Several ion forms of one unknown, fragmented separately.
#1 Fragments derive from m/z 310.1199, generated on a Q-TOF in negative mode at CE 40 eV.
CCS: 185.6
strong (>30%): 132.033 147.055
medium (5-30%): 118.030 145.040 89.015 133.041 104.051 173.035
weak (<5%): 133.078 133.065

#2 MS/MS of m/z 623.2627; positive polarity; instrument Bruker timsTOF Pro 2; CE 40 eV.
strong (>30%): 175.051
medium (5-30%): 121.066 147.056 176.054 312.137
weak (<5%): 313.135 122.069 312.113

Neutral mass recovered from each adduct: 311.1272 from 310.1199 as [M-H]-, 311.1277 from 623.2627 as [2M+H]+.
Question: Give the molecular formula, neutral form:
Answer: C17H17N3O3
Question: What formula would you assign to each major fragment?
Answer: from the [2M+H]+ precursor, 175.051 C9H7N2O2+, 147.056 C8H7N2O+, 121.066 C8H9O+
Question: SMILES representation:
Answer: COc1cccc(CNC(=O)Cn2ccc(C)c(C#N)c2=O)c1
Question: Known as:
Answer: 2-(3-cyano-4-methyl-2-oxo-1,2-dihydropyridin-1-yl)-N-[(3-methoxyphenyl)methyl]acetamide
